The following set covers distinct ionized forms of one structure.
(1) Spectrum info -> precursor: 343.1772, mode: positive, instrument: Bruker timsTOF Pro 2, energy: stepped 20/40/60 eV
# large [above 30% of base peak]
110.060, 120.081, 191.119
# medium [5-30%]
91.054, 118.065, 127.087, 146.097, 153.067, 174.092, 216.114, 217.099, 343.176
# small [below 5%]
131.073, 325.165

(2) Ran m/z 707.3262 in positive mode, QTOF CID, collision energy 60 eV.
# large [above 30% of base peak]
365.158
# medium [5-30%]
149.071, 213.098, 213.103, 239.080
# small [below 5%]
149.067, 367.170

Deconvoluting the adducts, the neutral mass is 342.1699 from 343.1772 as [M+H]+, 342.1685 from 707.3262 as [2M+Na]+.
{"formula": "C18H22N4O3", "fragments": "from the [2M+Na]+ precursor, 365.158 C18H22N4NaO3+, 239.080 C12H12N2NaO2+", "smiles": "Cc1ccc(N2CCC(NC(=O)NCc3nc(C)c(C)o3)C2=O)cc1"}
